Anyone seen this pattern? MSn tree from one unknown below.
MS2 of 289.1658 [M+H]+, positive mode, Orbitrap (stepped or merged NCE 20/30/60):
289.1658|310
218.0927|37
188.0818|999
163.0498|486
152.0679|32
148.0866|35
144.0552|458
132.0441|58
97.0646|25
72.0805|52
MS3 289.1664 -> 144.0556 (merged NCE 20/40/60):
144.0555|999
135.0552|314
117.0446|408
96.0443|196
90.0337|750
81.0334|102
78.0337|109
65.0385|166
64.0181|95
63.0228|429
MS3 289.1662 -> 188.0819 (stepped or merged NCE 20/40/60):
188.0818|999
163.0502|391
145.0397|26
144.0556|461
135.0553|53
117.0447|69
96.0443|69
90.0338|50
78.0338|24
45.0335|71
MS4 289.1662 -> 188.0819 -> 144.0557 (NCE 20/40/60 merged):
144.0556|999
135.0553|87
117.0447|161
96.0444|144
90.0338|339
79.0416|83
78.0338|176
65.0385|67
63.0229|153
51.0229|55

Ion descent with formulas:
C15H21N4O2+ -(C7H15NO2)-> C8H6N3+
C15H21N4O2+ -(C5H11NO)-> C10H10N3O+ -(C2H4O)-> C8H6N3+
Q: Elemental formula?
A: C15H20N4O2
Q: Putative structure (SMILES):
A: CC1COCCN1CCNC(=O)c1cn2ccccc2n1
